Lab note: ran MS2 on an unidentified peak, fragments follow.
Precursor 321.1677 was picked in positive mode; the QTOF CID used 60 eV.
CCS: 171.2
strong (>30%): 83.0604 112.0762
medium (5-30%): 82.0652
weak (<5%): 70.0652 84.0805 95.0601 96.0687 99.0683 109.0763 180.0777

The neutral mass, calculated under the [M+H]+ assumption, is 321.1677 - 1.0073 = 320.1604 Da.
Accurate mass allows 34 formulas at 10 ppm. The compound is C14H20N6O3 (+2.3 ppm, 8 rings plus double bonds).
Interpretation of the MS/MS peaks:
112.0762 C6H10NO+, loss of C8H11N5O2
83.0604 C4H7N2+, loss of C10H14N4O3
82.0652 C5H8N+, loss of C9H13N5O3
Interpreted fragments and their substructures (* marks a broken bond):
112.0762 *CC1OCCN(C)C1*
83.0604 *c1cncn1C
In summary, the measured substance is Cc1nonc1C(=O)NCC1OCCN(C)C1c1cncn1C, of composition C14H20N6O3.
